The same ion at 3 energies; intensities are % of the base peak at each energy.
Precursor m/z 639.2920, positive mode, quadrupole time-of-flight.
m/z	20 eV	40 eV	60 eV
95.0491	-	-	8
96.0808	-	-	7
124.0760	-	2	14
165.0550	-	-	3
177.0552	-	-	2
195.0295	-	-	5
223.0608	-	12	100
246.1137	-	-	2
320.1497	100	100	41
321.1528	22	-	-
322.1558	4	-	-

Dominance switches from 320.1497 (C17H22NO5+) to 223.0608 (C11H11O5+) across the collision energy range.
{"adduct": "[2M+H]+", "formula": "C17H21NO5", "smiles": "C=C1CCN(C(=O)c2ccc(OCC(=O)O)c(OCC)c2)CC1"}
